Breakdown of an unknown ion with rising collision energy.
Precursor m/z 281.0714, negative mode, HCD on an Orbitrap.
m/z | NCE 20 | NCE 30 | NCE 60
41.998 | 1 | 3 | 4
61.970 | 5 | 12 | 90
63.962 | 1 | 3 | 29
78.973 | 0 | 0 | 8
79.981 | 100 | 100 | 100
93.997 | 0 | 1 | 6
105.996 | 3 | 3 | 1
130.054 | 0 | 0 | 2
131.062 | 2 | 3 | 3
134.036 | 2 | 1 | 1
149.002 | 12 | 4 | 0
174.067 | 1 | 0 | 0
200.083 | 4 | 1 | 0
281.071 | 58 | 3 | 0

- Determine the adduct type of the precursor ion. [M-H]-
- Neutral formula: C11H14N4O3S
- Deduced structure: Cc1c(C(=O)NCCS(N)(=O)=O)ccc2cncn12
